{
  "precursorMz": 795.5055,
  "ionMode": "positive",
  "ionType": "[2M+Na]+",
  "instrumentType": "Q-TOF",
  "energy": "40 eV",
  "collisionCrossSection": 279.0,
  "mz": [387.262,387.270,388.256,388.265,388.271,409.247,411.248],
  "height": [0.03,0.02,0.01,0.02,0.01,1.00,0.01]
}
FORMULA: C23H34N2O3
PRECURSOR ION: C46H68N4NaO6+
